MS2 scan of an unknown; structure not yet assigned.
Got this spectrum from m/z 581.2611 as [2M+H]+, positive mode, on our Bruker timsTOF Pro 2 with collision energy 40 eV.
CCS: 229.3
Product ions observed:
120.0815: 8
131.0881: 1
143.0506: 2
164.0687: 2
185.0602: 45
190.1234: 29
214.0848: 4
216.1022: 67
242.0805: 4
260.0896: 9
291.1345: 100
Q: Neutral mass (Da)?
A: 290.1267
Q: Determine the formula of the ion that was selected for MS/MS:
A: C30H37N4O8+
Q: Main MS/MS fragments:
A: 291.1345 C15H19N2O4+; 216.1022 C13H14NO2+; 190.1234 C12H16NO+; 185.0602 C12H9O2+; 120.0815 C8H10N+
Q: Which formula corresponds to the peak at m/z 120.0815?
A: C8H10N+
Q: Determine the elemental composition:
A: C15H18N2O4
Q: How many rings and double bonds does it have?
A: 8
Q: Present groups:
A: carboxylic acid; amide; lactam; benzene ring
Q: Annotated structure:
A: CN1C(=O)CCC(C(=O)NCC(=O)O)C1c1ccccc1
